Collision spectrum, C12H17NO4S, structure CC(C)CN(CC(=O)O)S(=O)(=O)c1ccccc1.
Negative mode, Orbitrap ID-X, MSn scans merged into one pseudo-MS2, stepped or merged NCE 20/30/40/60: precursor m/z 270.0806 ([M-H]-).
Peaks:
- HIGH (over 30%): 63.9622 [O2S-], 141.0012 [C6H5O2S-]
- MID (5 to 30%): 93.0346 [C6H5O-], 212.0749 [C10H14NO2S-], 270.0806 [C12H16NO4S-]
- LOW (up to 5%): 64.9700 [HO2S-]
